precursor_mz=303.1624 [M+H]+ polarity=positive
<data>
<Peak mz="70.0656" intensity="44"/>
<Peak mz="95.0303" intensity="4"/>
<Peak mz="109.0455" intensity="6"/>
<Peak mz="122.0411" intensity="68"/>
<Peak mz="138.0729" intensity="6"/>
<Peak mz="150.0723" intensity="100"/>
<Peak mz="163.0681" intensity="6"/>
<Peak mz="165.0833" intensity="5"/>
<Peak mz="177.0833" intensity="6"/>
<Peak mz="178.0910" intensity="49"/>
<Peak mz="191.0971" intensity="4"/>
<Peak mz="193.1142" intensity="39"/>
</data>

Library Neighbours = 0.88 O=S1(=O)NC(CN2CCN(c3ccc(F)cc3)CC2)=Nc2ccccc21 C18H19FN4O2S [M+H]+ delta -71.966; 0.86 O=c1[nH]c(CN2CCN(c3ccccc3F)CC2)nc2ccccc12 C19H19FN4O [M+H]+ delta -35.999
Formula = C16H19FN4O
Fragments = 178.0910 C10H11FN2+, 150.0723 C9H9FN+, 122.0411 C7H5FN+
Groups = tertiary amine, aniline nitrogen, benzene ring, piperazine, aryl fluoride
Smiles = c1ccc(F)c(N2CCN(Cc3noc(C4CC4)n3)CC2)c1
Instrument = Bruker timsTOF Pro 2
Collision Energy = 40 eV
Ccs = 174.5
